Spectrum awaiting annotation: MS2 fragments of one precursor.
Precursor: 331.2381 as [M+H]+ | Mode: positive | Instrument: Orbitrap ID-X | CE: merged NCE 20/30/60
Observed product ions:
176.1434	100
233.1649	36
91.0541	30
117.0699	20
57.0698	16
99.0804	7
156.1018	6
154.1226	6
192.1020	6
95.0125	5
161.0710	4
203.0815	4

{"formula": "C20H30N2O2", "groups": "amide; benzene ring; pyrrolidine", "smiles": "C(=O)(CC(C)(C)C)NCC(=O)N1CCCC1CCc1ccccc1"}
